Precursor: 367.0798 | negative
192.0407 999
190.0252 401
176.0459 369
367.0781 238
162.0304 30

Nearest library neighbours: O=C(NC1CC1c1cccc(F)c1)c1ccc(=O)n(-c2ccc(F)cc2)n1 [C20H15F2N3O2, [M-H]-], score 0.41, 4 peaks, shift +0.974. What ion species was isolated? [M-H]-. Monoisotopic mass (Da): 368.0869. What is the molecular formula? C16H12N6O5. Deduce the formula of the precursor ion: C16H11N6O5-. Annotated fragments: 192.0407 C8H6N3O3-, 190.0252 C8H4N3O3-, 176.0459 C8H6N3O2-. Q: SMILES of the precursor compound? O=[N+]([O-])c1ccc2nc(COCc3nc4ccc([N+](=O)[O-])cc4[nH]3)[nH]c2c1. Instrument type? Orbitrap ID-X. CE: NCE 30%.
